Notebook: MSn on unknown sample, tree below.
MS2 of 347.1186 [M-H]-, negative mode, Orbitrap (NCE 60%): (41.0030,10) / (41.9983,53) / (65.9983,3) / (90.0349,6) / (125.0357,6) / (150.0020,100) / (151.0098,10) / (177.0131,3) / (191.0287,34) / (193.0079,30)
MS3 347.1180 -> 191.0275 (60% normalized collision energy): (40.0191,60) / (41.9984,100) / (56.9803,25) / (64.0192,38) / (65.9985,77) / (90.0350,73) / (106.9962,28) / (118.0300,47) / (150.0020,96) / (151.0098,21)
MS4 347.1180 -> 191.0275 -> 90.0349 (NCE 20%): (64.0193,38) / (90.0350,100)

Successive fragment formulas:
C16H19N4O3S- -(C7H12N2O2)-> C9H7N2OS-
Formula: C16H20N4O3S
Smiles: Cc1cc(C(=O)Nc2sc3c(c2C(N)=O)CCN(C(C)C)C3)no1
